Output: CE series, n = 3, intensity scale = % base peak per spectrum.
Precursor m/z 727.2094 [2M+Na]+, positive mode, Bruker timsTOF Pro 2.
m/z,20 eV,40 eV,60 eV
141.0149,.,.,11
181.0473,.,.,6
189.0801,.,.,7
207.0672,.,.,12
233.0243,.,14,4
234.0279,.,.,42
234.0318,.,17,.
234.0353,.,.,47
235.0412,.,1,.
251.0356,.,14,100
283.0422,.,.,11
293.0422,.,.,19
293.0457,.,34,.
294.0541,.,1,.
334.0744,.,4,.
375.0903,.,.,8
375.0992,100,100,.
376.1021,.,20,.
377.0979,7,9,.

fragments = 233.0243 C10H10NaO3S+
formula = C16H20N2O5S
smiles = O=S(=O)(c1cc(C(=O)O)ccc1C(C)C)N(C)c1c(C)noc1C
